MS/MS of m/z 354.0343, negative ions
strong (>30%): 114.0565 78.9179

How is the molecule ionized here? [M-H]-
MONOISOTOPIC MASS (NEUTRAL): 355.0419
Elemental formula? C15H18BrNO4
What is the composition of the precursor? C15H17BrNO4-
Assign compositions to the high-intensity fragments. 114.0565 C5H8NO2-; 78.9179 Br-
Marker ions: 78.9179 = bromide
Output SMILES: COc1ccc(CCC(=O)N2CCCC2C(=O)O)cc1Br
Which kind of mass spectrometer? Bruker timsTOF Pro 2
CE: 60 eV
Collision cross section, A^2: 182.6
